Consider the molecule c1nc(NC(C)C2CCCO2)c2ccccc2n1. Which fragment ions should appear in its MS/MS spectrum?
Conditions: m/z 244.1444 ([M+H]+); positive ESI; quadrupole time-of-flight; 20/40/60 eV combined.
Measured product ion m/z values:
strong (>30%): 146.072 [C8H8N3+] 244.145 [C14H18N3O+]
medium (5-30%): 99.081 [C6H11O+] 102.034 129.045 [C8H5N2+]
weak (<5%): 145.077
Ion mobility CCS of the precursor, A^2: 156.3
